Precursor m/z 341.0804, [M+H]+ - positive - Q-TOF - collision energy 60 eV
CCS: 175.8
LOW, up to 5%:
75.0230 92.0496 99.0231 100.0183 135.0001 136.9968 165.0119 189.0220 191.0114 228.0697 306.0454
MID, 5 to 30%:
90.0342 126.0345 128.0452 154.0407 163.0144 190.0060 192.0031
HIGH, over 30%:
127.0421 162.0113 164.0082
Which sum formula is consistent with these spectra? C17H13ClN4O2
Structure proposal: NC(=O)Nc1cccc(NC(=O)c2cc(Cl)cc3cccnc23)c1
